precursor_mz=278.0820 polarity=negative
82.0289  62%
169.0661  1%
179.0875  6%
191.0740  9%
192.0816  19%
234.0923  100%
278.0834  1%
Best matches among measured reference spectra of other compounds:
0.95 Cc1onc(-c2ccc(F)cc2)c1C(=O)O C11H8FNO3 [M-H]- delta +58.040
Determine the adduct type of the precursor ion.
[M-H]-
Predicted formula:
C17H13NO3
Characteristic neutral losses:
CO2 (carbon dioxide) to 234.0923
Annotated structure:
Cc1onc(-c2ccc(-c3ccccc3)cc2)c1C(=O)O
Instrument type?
Bruker timsTOF Pro 2
Which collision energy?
20 eV
Collision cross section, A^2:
256.6
